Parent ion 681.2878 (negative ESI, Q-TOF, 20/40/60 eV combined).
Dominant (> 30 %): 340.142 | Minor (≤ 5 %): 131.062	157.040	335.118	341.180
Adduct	[2M-H]-
Neutral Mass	341.1488
Precursor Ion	C34H37N10O6-
Fragments	340.142 C17H18N5O3-
Formula	C17H19N5O3
Rdbe	11
Groups	amide; benzene ring; morpholine; pyrazole
Smiles	Cc1nnc(C2CN(C(=O)Cc3ccc4cn[nH]c4c3)CC(C)O2)o1
